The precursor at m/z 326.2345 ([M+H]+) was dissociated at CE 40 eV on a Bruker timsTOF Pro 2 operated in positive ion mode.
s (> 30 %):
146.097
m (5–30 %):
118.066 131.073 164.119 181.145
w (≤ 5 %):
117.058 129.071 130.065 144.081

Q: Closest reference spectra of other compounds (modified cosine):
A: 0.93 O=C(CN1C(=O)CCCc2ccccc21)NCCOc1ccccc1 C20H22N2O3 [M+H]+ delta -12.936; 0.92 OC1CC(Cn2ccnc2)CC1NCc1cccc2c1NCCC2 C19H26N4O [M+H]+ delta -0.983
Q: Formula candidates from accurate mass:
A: C16H28FN5O (-1.7 ppm), C19H27N5 (+1.8 ppm), C15H32FNO5 (+2.4 ppm), C18H31NO4 (+5.9 ppm), C14H33FN3O2P (-6.8 ppm); 13 CHNOPSFCl formulas within 10 ppm
Q: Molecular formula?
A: C19H27N5
Q: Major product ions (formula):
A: 181.145 C9H17N4+; 164.119 C9H14N3+; 146.097 C10H12N+; 131.073 C9H9N+; 118.066 C8H8N+
Q: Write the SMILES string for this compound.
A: CC(C)c1nnc2n1CC(NC1CCCNc3ccccc31)CC2
